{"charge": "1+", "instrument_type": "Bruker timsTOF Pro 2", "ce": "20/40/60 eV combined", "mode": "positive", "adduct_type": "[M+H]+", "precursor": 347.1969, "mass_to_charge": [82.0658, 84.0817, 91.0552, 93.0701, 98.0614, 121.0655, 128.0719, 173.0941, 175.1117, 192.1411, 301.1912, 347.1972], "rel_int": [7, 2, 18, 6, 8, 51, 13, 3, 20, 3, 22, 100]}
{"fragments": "301.1912 C18H25N2O2+; 175.1117 C12H15O+; 128.0719 C6H10NO2+; 121.0655 C8H9O+; 91.0552 C7H7+", "formula": "C19H26N2O4", "rdbe": "8", "smiles": "N(CC1(c2ccccc2OC)CCC1)C(=O)C1CCC(C(=O)O)NC1"}
